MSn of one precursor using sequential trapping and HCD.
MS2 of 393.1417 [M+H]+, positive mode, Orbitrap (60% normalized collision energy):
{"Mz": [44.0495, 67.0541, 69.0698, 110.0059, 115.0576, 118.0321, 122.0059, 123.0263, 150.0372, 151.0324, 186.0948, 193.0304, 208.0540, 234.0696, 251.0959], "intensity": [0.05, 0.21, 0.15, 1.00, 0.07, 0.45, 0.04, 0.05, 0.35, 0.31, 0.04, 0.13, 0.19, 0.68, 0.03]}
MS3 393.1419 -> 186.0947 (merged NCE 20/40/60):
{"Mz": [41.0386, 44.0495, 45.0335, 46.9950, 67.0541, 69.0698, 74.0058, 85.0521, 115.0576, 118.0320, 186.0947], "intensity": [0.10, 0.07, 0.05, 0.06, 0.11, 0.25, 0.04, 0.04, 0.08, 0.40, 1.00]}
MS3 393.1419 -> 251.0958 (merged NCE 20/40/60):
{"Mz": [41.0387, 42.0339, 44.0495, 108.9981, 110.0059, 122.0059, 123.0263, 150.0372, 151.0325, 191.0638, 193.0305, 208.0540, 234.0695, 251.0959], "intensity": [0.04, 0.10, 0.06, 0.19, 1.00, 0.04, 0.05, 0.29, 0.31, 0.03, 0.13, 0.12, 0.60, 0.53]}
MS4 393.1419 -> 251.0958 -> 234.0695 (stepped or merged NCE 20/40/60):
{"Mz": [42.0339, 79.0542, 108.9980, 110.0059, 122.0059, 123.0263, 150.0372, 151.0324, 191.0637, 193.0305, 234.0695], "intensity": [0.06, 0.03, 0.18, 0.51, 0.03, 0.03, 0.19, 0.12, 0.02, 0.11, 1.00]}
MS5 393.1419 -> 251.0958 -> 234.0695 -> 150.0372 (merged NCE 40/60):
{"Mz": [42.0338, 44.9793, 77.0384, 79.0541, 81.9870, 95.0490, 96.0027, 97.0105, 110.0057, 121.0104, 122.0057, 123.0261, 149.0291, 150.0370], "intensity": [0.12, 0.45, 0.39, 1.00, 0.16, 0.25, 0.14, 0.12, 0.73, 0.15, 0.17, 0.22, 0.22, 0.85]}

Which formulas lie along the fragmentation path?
C18H25N4O2S2+ -(C9H9N3OS)-> C9H16NOS+
C18H25N4O2S2+ -(C7H10OS)-> C11H15N4OS+ -(H3N)-> C11H12N3OS+
Question: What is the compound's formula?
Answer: C18H24N4O2S2
Question: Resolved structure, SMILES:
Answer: O=C(CSC1CCCC1)NCCn1nc(-c2cccs2)n(C2CC2)c1=O
